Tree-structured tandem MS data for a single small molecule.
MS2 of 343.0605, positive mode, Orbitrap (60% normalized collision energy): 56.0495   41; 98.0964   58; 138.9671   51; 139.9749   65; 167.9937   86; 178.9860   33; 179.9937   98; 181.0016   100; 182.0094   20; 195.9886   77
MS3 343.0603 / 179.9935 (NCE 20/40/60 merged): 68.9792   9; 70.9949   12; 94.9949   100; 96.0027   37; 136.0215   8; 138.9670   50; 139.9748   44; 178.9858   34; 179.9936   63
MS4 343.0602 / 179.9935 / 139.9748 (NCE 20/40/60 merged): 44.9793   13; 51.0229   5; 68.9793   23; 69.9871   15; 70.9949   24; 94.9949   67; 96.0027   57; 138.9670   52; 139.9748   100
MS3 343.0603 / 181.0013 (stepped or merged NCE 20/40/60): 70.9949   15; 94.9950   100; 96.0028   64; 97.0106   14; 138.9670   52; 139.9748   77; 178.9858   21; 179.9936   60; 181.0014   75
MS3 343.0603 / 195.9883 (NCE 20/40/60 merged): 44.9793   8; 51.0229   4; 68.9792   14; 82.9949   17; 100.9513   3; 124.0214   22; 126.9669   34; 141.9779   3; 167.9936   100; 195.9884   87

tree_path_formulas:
C14H19N2O2S3+, minus C6H13NO2S gives C8H6NS2+, minus C2H2N gives C6H4S2+
C14H19N2O2S3+, minus C6H12NO2S gives C8H7NS2+
C14H19N2O2S3+, minus C6H13NOS gives C8H6NOS2+
Q: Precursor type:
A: [M+H]+
Q: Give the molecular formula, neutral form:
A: C14H18N2O2S3
Q: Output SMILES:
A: Cc1nc(-c2ccc(S(=O)(=O)N3CCC(C)CC3)s2)cs1
